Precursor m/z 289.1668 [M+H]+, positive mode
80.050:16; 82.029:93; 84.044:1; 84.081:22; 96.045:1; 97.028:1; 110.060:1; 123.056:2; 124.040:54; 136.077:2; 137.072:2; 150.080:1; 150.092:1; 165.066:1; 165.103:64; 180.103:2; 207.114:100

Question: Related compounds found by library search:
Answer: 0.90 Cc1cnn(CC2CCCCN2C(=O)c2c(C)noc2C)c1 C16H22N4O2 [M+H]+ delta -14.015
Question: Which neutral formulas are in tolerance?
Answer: C7H22ClFN8O (+2.1 ppm), C15H20N4O2 (+3.1 ppm), C14H25ClN2O2 (-3.2 ppm), C10H21ClN8 (+6.1 ppm); 16 CHNOPSFCl formulas within 10 ppm
Question: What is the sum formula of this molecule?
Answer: C15H20N4O2
Question: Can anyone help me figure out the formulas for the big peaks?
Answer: 207.114 C11H15N2O2+; 165.103 C9H13N2O+; 82.029 C4H4NO+
Question: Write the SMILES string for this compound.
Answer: Cc1cnn(CC2CCCN2C(=O)c2c(C)noc2C)c1
Question: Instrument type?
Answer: Bruker timsTOF Pro 2
Question: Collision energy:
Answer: 40 eV
Question: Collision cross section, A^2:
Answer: 168.5
